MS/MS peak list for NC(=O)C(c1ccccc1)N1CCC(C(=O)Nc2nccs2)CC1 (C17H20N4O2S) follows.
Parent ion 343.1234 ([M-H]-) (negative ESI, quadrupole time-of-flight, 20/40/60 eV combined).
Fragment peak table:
97.994 4 C3H2N2S-
99.002 20 C3H3N2S-
242.129 26 C14H16N3O-
243.114 3 C14H15N2O2-
298.101 7 C16H16N3OS-
300.117 51 C16H18N3OS-
343.124 100 C17H19N4O2S-
CCS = 201.7
